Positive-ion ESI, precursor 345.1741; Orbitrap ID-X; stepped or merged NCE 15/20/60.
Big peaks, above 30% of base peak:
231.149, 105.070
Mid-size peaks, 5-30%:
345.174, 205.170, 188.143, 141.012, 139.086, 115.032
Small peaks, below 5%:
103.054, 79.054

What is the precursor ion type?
[M+H]+
Mass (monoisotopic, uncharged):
344.1671
Parent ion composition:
C18H25N4OS+
Assign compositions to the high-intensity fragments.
231.149 C14H19N2O+; 115.032 C4H7N2S+; 105.070 C8H9+
Fragment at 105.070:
C8H9+
Product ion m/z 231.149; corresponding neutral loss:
C4H6N2S
Formula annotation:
C18H24N4OS
What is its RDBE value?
9
Which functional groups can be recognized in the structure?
tertiary amine; urea; benzene ring; piperidine; thiazole
Compound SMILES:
Cc1cnc(NC(=O)NC2CCN(CCc3ccccc3)CC2)s1
